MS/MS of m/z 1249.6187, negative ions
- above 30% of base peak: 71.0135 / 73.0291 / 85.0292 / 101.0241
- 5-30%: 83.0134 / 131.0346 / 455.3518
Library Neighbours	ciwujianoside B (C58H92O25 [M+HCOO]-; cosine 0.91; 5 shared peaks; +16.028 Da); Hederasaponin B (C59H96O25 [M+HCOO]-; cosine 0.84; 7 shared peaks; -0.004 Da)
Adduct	[M+HCOO]-
Formula	C59H96O25
Precursor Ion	C60H97O27-
Groups	ester; alcohol; glycoside
Smiles	O=C(OC1OC(CO)C(OC2OC(C)C(O)C(O)C2O)C(O)C1O)C12CCC(C)(C)CC1C1=CCC3C4(C)CCC(OC5OCC(O)C(O)C5OC5OC(CO)C(O)C(O)C5OC5OC(C)C(O)C(O)C5O)C(C)(C)C4CCC3(C)C1(C)CC2
Instrument	Orbitrap ID-X
Collision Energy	NCE 60%
